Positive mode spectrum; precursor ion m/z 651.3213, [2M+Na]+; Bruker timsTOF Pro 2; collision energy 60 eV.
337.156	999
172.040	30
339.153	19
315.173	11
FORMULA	C15H26N2O3S
SMILES	CN(C(=O)NCC(C)(C)C1=CCCC1)C1CCS(=O)(=O)C1
